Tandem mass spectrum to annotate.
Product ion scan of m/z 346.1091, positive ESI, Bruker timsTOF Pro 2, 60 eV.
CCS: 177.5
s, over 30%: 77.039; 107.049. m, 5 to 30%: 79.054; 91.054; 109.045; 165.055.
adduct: [M+H]+
neutral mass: 345.1013
precursor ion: C18H17FNO5+
diagnostic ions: 109.045 = fluorobenzyl, 91.054 = benzyl/tropylium, 77.039 = phenyl
formula: C18H16FNO5
rdbe: 11
name: 2-(3-{[(7-fluoro-2,3-dihydro-1-benzofuran-2-yl)formamido]methyl}phenoxy)acetic acid
smiles: O=C(O)COc1cccc(CNC(=O)C2Cc3cccc(F)c3O2)c1
